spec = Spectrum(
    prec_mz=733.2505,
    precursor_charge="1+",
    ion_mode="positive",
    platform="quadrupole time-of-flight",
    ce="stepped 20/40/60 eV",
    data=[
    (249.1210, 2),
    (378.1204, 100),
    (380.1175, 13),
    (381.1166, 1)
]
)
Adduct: [2M+Na]+
Neutral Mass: 355.1299
Formula: C16H22ClN3O4
Smiles: COC1CCCCN(CC(=O)NCCOc2ncccc2Cl)C1=O
